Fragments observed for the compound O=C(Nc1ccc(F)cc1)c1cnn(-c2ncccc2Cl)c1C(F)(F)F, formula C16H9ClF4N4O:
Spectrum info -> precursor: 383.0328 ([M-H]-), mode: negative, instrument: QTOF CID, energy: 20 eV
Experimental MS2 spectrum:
ProductMz    intensity
383.032      36
347.056      5
271.984      100
246.005      72
238.024      7
236.007      2
225.999      4
221.029      10
210.028      81
205.992      5
127.007      5
